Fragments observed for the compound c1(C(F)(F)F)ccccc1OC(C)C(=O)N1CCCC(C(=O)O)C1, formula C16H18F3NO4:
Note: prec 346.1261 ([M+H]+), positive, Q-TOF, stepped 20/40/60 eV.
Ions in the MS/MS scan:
ABUNDANT: 156.1030 [C8H14NO2+], 298.1261, 326.1205 [C16H18F2NO4+]
LESS ABUNDANT: 84.0818 [C5H10N+], 112.0766 [C6H10NO+], 128.0715 [C6H10NO2+], 138.0922, 143.0312, 166.0874, 189.0529 [C9H8F3O+], 278.1198, 346.1263 [C16H19F3NO4+]
